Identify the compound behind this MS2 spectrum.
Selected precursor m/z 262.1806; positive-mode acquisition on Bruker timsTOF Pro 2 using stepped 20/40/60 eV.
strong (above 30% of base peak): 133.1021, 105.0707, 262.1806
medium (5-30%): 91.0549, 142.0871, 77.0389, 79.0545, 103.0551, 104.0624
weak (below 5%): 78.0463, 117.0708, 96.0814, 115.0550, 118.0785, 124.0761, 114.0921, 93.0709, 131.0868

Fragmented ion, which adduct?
[M+H]+
Top-ranked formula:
C16H23NO2
Number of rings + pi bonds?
6
Which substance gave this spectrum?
2-{1-[(3-propylphenyl)methyl]azetidin-3-yl}propanoic acid
Which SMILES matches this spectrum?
CCCc1cccc(CN2CC(C(C)C(=O)O)C2)c1
